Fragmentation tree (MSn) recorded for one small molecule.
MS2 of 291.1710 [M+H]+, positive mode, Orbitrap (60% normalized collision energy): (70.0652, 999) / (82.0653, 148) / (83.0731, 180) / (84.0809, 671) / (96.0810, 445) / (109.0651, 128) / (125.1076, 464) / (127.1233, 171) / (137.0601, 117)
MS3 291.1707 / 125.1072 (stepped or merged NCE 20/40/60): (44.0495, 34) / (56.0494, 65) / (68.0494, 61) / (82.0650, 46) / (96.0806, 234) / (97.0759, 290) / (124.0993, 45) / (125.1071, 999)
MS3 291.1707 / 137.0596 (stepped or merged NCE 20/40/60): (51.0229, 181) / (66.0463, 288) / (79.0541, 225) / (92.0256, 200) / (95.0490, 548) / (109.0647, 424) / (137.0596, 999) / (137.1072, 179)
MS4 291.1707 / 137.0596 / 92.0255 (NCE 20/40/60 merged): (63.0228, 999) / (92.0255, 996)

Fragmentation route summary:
C16H23N2O3+, minus C9H10O3 gives C7H13N2+
C16H23N2O3+, minus C8H14N2O gives C8H9O2+, minus C2H5O gives C6H4O+
{"formula": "C16H22N2O3", "smiles": "COc1ccc(OCC(=O)N2CCN3CCCC3C2)cc1"}
